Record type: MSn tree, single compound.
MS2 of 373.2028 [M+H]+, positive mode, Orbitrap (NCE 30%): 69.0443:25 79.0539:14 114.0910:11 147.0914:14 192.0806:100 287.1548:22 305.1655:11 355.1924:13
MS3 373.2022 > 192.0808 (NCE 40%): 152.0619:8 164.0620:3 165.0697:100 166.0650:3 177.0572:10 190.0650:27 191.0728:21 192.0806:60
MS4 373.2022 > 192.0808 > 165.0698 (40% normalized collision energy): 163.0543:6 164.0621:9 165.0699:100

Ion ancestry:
C23H25N4O+ -(C9H15N3O)-> C14H10N+ -(CHN)-> C13H9+
FORMULA	C23H24N4O
SMILES	N#Cc1ccccc1-c1ccc(CNC2CC(Cn3cccn3)CC2O)cc1
